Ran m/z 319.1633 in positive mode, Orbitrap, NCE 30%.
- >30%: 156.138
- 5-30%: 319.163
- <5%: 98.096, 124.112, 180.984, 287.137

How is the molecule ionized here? [M+H]+. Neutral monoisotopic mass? 318.1555. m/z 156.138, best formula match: C9H18NO+. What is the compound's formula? C15H21F3N2O2. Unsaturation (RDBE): 5. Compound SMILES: COCCN1CCC(COc2cccc(C(F)(F)F)n2)CC1.
